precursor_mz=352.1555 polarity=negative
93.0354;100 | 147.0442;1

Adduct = [M-H]-
Neutral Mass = 353.1627
Formula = C21H23NO4
Fragments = 93.0354 C6H5O-
Smiles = CC(Oc1ccccc1)C(=O)N1CCC(C(=O)O)(c2ccccc2)CC1
Instrument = Bruker timsTOF Pro 2
Collision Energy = 40 eV
Ccs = 189.9
